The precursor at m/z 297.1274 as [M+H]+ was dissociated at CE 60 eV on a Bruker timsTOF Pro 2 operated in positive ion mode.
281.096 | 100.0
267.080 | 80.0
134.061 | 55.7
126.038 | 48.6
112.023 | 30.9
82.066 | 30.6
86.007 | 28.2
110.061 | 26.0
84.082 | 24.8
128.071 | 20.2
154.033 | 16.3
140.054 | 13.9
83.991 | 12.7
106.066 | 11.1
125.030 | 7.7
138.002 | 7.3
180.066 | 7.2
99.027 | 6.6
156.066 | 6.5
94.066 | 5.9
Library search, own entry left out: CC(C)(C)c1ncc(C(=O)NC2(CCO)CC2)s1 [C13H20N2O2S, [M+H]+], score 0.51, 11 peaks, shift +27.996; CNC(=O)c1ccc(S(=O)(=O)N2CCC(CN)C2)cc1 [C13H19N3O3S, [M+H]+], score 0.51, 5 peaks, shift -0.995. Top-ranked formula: C14H20N2O3S. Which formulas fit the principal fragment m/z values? 281.096 C13H17N2O3S+; 267.080 C12H15N2O3S+; 126.038 C6H8NS+; 86.007 C3H4NS+; 82.066 C5H8N+. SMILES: CC(C)(C)c1ncc(C(=O)N2CCC(C(=O)O)CC2)s1.
